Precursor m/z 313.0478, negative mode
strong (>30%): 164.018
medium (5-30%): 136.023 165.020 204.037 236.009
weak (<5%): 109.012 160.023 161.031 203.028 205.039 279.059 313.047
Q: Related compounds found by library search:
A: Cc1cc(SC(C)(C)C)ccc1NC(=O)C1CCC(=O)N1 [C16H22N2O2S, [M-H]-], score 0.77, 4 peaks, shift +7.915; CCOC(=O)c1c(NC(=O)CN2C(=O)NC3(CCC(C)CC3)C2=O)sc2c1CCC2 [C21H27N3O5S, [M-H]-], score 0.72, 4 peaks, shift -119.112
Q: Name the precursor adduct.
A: [M-H]-
Q: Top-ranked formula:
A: C16H14N2OS2
Q: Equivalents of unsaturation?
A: 11
Q: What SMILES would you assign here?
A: O=c1[nH]c(CSc2ccccc2)nc2sc3c(c12)CCC3
Q: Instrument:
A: Bruker timsTOF Pro 2
Q: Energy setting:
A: 40 eV
Q: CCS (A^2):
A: 176.5
